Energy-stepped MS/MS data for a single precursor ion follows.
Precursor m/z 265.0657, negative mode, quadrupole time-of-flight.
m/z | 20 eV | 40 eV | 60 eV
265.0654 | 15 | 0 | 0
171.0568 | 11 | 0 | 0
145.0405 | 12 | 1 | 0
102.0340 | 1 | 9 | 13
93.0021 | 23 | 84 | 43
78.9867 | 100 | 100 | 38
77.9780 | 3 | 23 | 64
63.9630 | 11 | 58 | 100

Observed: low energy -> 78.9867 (CH3O2S-) base peak; high energy -> 63.9630 (O2S-) base peak.
adduct	[M-H]-
formula	C12H14N2O3S
smiles	CC(CS(C)(=O)=O)NC(=O)c1ccc(C#N)cc1
